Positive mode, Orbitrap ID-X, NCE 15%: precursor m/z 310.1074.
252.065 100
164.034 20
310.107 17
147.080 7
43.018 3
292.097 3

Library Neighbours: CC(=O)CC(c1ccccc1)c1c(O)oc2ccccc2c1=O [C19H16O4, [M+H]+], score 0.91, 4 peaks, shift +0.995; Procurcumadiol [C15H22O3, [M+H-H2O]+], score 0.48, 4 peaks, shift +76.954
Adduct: [M+H]+
Neutral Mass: 309.1001
Formula: C18H15NO4
Smiles: CC(=O)CC(c1ccccc1)c1c(O)c2ncccc2oc1=O
